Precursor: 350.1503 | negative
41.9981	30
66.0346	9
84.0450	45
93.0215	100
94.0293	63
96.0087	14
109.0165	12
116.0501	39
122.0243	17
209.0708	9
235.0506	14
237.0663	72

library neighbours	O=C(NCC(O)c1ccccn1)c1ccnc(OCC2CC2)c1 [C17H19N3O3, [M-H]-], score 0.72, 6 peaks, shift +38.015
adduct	[M-H]-
formula	C20H21N3O3
fragments	237.0663 C14H9N2O2-, 122.0243 C6H4NO2-, 116.0501 C8H6N-, 94.0293 C5H4NO-, 93.0215 C5H3NO-, 84.0450 C4H6NO-, 66.0346 C4H4N-, 41.9981 CNO-
groups	amide; lactam; benzene ring; pyridine
smiles	O=C1CCCN1CCC1CN(C(=O)c2cc[nH]c(=O)c2)c2ccccc21
instrument	Orbitrap ID-X
collision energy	NCE 60
